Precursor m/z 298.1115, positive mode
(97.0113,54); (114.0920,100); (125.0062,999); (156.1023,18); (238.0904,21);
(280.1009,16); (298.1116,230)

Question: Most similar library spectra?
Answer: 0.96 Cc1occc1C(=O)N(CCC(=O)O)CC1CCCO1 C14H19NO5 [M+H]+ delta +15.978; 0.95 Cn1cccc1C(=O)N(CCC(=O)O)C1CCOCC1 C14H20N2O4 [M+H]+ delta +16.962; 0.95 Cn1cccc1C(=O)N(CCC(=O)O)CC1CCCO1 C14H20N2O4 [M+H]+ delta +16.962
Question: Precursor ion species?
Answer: [M+H]+
Question: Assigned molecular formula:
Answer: C14H19NO4S
Question: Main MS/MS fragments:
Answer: 125.0062 C6H5OS+, 114.0920 C6H12NO+, 97.0113 C5H5S+
Question: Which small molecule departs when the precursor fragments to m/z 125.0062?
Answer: C8H15NO3
Question: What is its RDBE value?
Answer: 6
Question: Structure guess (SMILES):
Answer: Cc1ccc(C(=O)N(CCC(=O)O)CC2CCCO2)s1
Question: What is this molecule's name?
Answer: 3-[1-(5-methylthiophen-2-yl)-N-[(oxolan-2-yl)methyl]formamido]propanoic acid
Question: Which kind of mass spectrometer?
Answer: Bruker timsTOF Pro 2
Question: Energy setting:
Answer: 20/40/60 eV combined
Question: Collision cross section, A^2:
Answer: 164.2
